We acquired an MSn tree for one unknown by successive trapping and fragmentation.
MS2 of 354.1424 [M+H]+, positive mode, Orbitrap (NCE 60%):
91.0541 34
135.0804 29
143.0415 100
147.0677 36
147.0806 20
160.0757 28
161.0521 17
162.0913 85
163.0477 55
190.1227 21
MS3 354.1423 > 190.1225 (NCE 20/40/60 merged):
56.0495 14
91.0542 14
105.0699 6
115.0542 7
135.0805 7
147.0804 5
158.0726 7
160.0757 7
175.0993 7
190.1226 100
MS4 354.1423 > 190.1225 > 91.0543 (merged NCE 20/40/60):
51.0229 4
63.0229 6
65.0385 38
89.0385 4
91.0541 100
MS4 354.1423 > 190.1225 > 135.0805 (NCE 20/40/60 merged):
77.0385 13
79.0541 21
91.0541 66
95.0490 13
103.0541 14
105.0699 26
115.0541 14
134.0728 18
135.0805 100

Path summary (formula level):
C17H19F3N3O2+ -(C5H3F3N2O)-> C12H16NO+ -(C5H9NO)-> C7H7+
C17H19F3N3O2+ -(C5H3F3N2O)-> C12H16NO+ -(C3H5N)-> C9H11O+
Q: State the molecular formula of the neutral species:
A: C17H18F3N3O2
Q: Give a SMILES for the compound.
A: C1Cc2cccc(OC)c2CN1C(=O)C(C)n1ccc(C(F)(F)F)n1
